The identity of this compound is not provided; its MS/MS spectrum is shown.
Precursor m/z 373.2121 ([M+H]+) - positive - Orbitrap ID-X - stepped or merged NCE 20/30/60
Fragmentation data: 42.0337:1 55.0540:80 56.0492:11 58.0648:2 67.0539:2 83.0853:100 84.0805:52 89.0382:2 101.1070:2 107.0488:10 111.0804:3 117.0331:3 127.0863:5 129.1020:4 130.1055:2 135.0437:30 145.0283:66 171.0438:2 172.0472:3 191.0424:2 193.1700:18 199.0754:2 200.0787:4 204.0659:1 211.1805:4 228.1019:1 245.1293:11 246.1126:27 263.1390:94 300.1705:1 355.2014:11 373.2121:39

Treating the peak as [M+H]+ leaves a neutral of 373.2121 - 1.0073 = 372.2048 Da.
Q: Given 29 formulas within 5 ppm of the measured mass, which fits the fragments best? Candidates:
C21H28N2O4 -0.2 ppm, 99%
C19H30F2N2OS +0.4 ppm, 79%
C14H28N8O2S -2.1 ppm, 85%
C16H29ClN6O2 +2.1 ppm, 86%
C15H29N6O3P +2.5 ppm, 81%
On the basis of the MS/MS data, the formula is C21H28N2O4 (-0.2 ppm; 9 rings and double bonds).
My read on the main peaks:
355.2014 C21H27N2O3+, loss of water (H2O)
263.1390 C14H19N2O3+, loss of C7H10O
246.1126 C14H16NO3+, loss of C7H13NO
193.1700 C12H21N2+, loss of C9H8O4
145.0283 C9H5O2+, loss of C12H24N2O2
135.0437 C8H7O2+, loss of C13H22N2O2
84.0805 C5H10N+, loss of C16H19NO4; tetrahydropyridinium (piperidine type)
83.0853 C6H11+, loss of C15H18N2O4
55.0540 C4H7+, loss of C17H22N2O4
Cleaved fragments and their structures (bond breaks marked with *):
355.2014 *C(=O)c1ccc(CC(=O)N2CCC(NC(=O)C3CCCCC3)CC2)cc1
263.1390 *NC1CCN(C(=O)Cc2ccc(C(=O)O)cc2)CC1
246.1126 *C1CCN(C(=O)Cc2ccc(C(=O)O)cc2)CC1
145.0283 *C(=O)Cc1ccc(C(*)=O)cc1
What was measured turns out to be O=C(O)c1ccc(CC(=O)N2CCC(NC(=O)C3CCCCC3)CC2)cc1, i.e. C21H28N2O4.
